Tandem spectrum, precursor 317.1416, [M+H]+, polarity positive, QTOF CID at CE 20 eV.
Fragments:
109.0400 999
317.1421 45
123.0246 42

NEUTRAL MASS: 316.1336
FORMULA: C16H17FN4O2
RDBE: 10
SMILES: Cn1cc(C(=O)N2CCN(C(=O)c3cccc(F)c3)CC2)cn1
